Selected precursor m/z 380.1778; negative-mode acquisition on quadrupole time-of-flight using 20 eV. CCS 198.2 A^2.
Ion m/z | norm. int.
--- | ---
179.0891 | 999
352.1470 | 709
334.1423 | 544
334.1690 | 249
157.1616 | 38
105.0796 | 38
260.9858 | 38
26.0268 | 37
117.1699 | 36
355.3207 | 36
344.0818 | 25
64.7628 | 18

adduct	[M-H]-
formula	C22H24FN3O2
fragments	352.1470 C20H19FN3O2-, 179.0891 C11H12FO-
neutral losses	C2H4 (ethylene) to 352.1470
groups	amide; benzene ring; imidazole; aryl fluoride
smiles	CCn1c(CNC(=O)C2(c3cccc(F)c3)CCOCC2)nc2ccccc21
